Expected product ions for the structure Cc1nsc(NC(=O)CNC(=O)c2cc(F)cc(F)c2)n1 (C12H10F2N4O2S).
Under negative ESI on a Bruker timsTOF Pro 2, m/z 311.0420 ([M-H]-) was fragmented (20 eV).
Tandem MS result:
114.0135 53 C3H4N3S-
152.0320 4 C8H4F2N-
196.0216 100 C9H4F2NO2-
238.0438 6
311.0423 39 C12H9F2N4O2S-
